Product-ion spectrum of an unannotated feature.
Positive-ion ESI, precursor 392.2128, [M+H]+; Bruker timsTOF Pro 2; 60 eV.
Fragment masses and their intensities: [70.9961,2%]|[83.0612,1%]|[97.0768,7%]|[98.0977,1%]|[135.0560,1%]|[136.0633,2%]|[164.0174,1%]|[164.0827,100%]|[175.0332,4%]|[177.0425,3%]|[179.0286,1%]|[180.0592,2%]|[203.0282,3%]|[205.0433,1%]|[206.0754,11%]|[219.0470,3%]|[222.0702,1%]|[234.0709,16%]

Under [M+H]+, neutral M equals 392.2128 - 1.0073 = 391.2055 Da.
Got 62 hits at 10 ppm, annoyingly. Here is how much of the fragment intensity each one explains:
C16H30FN5O3S +0.5 ppm, 98%
C13H28F3N5O5 +3.2 ppm, 92%
C19H29N5O2S +3.4 ppm, 100%
C14H30ClN9S +5.6 ppm, 89%
C16H25N9O3 -6.4 ppm, 96%
Parsimony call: C19H29N5O2S (+3.4 ppm, RDBE 8) beats C16H30FN5O3S, which covers the fragments equally but needs more heteroatom kinds.
Sub-formulas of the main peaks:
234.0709 C11H12N3OS+, loss of C8H18N2O
206.0754 C10H12N3S+, loss of C9H18N2O2
203.0282 C10H7N2OS+, loss of C9H23N3O
175.0332 C9H7N2S+, loss of C10H23N3O2
97.0768 C5H9N2+, loss of C14H21N3O2S
Fragmentation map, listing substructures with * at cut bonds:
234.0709 *Cc1csc(-c2c(C)c(C)nn(C)c2=O)n1
Annotation: CC(C)(O)CN1CCN(Cc2csc(-c3c(C)c(C)nn(C)c3=O)n2)CC1, C19H29N5O2S
